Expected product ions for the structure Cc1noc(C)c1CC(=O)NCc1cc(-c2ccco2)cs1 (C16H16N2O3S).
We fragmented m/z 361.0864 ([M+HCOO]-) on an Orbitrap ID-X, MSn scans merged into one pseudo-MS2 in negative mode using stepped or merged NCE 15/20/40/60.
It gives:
>30%: [44.9977 69.0345 [C4H5O-] 149.0066 [C8H5OS-] 315.0809 [C16H15N2O3S-]]
5-30%: [41.0031 [C2HO-] 110.0612 [C6H8NO-] 121.0117 [C7H5S-] 204.0124 [C10H6NO2S-]]
